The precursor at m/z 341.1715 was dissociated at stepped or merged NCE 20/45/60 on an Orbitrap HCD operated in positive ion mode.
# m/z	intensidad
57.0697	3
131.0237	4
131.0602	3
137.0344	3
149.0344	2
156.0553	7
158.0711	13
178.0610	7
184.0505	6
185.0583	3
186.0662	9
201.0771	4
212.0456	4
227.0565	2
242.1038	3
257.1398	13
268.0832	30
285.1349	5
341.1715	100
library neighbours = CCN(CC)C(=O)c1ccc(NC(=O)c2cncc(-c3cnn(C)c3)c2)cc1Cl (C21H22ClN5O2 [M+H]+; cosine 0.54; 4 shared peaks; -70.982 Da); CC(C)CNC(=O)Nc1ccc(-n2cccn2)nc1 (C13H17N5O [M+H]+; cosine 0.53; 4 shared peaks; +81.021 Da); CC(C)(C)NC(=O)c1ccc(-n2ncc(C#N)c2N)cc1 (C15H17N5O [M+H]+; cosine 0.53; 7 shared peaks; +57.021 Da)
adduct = [M+H]+
candidate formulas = C14H24ClF3N4 (+0.2 ppm), C12H21ClN10 (+0.9 ppm), C9H21F5N6O2 (-1.2 ppm), C17H20N6O2 (-1.6 ppm), C16H24N2O6 (+2.3 ppm); 26 CHNOPSFCl formulas within 5 ppm
formula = C17H20N6O2
rdbe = 11
smiles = CCCCNC(=O)c1cnn(-c2cc(-c3nc(C)no3)ccn2)c1C
name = N-BUTYL-5-METHYL-1-[4-(3-METHYL-1,2,4-OXADIAZOL-5-YL)PYRIDIN-2-YL]-1H-PYRAZOLE-4-CARBOXAMIDE
